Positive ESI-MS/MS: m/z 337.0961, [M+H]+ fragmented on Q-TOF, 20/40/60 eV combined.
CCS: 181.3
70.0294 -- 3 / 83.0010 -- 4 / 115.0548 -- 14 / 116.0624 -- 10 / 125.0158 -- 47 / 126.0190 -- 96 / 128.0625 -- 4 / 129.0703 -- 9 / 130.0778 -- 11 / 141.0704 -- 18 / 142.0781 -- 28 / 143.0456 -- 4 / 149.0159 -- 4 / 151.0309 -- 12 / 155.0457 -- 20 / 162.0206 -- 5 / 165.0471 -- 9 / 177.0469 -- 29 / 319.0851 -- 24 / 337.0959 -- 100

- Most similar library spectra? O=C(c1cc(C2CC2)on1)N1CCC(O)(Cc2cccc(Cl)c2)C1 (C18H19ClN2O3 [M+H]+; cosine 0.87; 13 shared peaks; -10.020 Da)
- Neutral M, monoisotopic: 336.0877
- Candidate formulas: C12H24ClF2O2PS (-0.9 ppm), C8H19Cl2FN6O3 (+2.5 ppm), C22H12N2O2 (-3.1 ppm), C16H17ClN2O4 (+3.4 ppm), C15H20ClF2O2P (+9.1 ppm); 97 CHNOPSFCl formulas within 10 ppm
- What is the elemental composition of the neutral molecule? C16H17ClN2O4
- Marker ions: 125.0158 = chlorobenzyl
- Structure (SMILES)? COc1cc(C(=O)N2CC(CO)C(c3ccc(Cl)cc3)C2)on1
- Name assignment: [(3S,4R)-4-(4-chlorophenyl)-1-(3-methoxy-1,2-oxazole-5-carbonyl)pyrrolidin-3-yl]methanol
